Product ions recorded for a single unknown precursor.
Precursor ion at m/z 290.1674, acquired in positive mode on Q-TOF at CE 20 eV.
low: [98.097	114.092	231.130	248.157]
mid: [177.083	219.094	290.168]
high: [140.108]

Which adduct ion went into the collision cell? [M+H]+. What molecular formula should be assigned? C16H20FN3O. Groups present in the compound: amide; tertiary amine; nitrile; benzene ring; piperazine; aryl fluoride. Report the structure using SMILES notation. c1(F)ccc(CN2CCN(C(C)=O)CC2(C)C)c(C#N)c1.
